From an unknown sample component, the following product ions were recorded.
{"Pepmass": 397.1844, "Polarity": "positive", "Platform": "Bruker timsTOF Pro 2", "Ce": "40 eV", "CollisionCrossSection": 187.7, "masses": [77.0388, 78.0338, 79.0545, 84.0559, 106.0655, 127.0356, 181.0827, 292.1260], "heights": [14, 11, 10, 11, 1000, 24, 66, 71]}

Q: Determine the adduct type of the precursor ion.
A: [M+H]+
Q: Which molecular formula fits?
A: C22H22F2N4O
Q: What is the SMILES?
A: O=C(Nc1ccn(CCc2ccncc2)n1)C1(c2ccc(F)cc2F)CCCC1
